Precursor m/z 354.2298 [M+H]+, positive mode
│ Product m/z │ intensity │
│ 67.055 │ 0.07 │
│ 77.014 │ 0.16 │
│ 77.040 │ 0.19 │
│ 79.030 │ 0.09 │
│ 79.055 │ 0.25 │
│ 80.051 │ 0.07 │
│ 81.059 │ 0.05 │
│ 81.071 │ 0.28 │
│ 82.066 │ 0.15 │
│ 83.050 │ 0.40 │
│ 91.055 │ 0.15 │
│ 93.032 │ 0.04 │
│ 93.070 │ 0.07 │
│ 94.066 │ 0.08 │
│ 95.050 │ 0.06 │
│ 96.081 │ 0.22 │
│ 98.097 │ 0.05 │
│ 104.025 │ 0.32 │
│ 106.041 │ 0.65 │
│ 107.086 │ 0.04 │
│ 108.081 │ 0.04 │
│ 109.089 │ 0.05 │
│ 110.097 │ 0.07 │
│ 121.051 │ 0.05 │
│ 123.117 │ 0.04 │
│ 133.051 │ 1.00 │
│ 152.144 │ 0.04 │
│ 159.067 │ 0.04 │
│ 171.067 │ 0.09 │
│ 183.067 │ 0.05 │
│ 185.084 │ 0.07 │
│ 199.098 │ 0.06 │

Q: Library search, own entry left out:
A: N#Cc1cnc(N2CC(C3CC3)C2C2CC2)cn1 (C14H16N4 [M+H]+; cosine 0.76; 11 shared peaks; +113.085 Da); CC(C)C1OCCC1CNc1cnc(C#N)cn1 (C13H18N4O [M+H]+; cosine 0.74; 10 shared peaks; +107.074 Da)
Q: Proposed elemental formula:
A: C20H27N5O
Q: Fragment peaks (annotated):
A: 133.051 C6H5N4+; 106.041 C5H4N3+; 104.025 C5H2N3+; 83.050 C5H7O+; 81.071 C6H9+
Q: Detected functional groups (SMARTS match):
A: amide; nitrile; piperidine
Q: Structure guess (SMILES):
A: CC(C)C1N(c2cnc(C#N)cn2)CC12CCN(C(=O)C1CC1C)CC2
Q: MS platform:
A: Bruker timsTOF Pro 2
Q: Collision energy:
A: 60 eV
Q: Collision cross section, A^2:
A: 199.5
